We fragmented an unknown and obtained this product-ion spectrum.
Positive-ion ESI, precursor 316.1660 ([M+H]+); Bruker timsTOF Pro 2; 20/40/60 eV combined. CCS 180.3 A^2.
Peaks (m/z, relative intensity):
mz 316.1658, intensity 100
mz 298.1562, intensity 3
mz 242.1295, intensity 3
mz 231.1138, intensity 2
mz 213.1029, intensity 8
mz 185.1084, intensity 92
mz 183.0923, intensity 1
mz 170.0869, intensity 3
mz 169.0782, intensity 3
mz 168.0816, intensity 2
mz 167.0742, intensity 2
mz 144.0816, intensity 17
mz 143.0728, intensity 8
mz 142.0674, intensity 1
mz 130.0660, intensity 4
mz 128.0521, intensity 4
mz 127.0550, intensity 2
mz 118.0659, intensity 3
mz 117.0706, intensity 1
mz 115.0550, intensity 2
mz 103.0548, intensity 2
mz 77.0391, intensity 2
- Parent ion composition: C17H22N3O3+
- Peak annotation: 298.1562 C17H20N3O2+; 213.1029 C13H13N2O+; 185.1084 C12H13N2+; 170.0869 C11H10N2+
- Are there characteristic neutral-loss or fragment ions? 77.0391 = phenyl
- Which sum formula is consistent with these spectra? C17H21N3O3
- Enter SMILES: Cc1nn(-c2ccccc2)c(C)c1CC(=O)NCC(C)C(=O)O
